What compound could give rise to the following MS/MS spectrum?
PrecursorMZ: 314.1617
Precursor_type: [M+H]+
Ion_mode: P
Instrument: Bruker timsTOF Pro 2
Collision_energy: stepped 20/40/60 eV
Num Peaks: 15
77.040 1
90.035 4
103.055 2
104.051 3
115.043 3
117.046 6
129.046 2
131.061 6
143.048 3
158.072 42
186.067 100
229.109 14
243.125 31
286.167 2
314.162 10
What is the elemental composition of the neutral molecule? C16H19N5O2
Give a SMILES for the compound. O=C1C(C)N(C(=O)c2ccc(-c3ncn(C)n3)cc2)CCN1C
